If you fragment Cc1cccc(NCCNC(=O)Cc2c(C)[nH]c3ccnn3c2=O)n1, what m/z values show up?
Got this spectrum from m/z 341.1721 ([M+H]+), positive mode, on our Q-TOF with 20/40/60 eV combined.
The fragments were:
m/z 77.0389:0.04 [C6H5+] 92.0503:0.09 [C6H6N+] 106.0656:0.03 [C7H8N+] 108.0565:0.28 [C5H6N3+] 135.0926:0.56 [C8H11N2+] 152.1191:0.07 [C8H14N3+] 162.0670:0.97 [C8H8N3O+] 190.0615:0.03 [C9H8N3O2+] 233.1040:0.09 [C11H13N4O2+] 323.1621:0.21 [C17H19N6O+] 341.1731:1.00 [C17H21N6O2+]
Ion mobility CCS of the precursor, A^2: 174.7
